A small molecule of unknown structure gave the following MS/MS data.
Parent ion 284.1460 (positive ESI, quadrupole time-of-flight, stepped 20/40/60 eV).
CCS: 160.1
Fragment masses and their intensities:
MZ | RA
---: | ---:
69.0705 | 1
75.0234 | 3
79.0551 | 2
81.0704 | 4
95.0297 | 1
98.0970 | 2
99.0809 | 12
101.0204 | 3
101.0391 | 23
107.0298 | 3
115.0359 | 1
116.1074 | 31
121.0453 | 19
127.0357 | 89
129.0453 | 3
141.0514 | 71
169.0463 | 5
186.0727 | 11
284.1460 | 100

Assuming [M+H]+, subtracting the adduct gives 284.1460 - 1.0073 = 283.1387 Da for the neutral.
Only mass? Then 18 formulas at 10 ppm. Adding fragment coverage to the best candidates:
C15H19F2NO2 +1.2 ppm, 98%
C10H17N7O3 -2.0 ppm, 27%
C18H18FNO +5.2 ppm, 35%
C8H16F3N7O +6.6 ppm, 24%
C15H22FNOS -6.7 ppm, 35%
The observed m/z 127.0357 matches C7H5F2+, which is contained in C15H19F2NO2 and absent from C18H18FNO.
The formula C15H19F2NO2 best accounts for the observed fragments, at +1.2 ppm and RDBE 6.
Annotated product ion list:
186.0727 C9H10F2NO+, loss of C6H10O
141.0514 C8H7F2+, loss of C7H13NO2
127.0357 C7H5F2+, loss of C8H15NO2
121.0453 C8H6F+, loss of C7H14FNO2
116.1074 C6H14NO+, loss of C9H6F2O
101.0391 C8H5+, loss of C7H15F2NO2
99.0809 C6H11O+, loss of C9H9F2NO
Solution: 3-(2,4-difluorophenyl)-N-[1-(oxolan-3-yl)ethyl]propanamide (C15H19F2NO2), SMILES CC(NC(=O)CCc1ccc(F)cc1F)C1CCOC1.
